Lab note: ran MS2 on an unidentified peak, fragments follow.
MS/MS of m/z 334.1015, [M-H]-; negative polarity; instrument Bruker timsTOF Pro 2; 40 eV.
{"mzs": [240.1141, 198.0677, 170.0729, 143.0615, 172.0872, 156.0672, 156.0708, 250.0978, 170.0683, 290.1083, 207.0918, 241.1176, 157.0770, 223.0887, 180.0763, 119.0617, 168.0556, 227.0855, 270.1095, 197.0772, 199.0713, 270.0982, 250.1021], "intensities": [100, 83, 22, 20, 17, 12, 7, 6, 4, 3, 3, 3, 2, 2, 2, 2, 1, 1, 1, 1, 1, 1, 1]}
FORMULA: C16H15F2N3O3
SMILES: CC1C(C(=O)NCc2cccc(-n3ccc(C(=O)O)n3)c2)C1(F)F
